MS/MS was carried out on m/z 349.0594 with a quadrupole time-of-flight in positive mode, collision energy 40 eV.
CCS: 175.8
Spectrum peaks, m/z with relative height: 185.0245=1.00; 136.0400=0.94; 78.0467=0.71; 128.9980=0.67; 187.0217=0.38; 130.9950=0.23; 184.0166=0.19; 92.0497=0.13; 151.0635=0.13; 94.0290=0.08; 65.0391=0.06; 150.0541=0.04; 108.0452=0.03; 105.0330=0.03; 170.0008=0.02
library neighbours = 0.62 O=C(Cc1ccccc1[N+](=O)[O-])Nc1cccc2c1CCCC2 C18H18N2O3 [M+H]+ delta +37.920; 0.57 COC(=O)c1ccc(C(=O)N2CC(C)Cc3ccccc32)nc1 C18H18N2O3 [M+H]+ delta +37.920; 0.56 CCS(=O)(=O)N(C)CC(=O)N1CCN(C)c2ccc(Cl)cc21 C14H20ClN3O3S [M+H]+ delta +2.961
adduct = [M+H]+
candidate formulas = C18H12F3O2P (-1.7 ppm), C16H13ClN2O5 (+2.4 ppm), C17H14ClFN2OS (+6.3 ppm), C12H23ClFO2PS2 (-8.2 ppm); 126 CHNOPSFCl formulas within 10 ppm
formula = C16H13ClN2O5
fragments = 184.0166 C8H7ClNO2+, 150.0541 C8H8NO2+, 136.0400 C7H6NO2+, 128.9980 C8HO2+, 94.0290 C5H4NO+, 92.0497 C6H6N+, 78.0467 C6H6+
smiles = O=C(Cc1ccccc1[N+](=O)[O-])Nc1cc2c(cc1Cl)OCCO2
name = N-(7-chloro-2,3-dihydro-1,4-benzodioxin-6-yl)-2-(2-nitrophenyl)acetamide
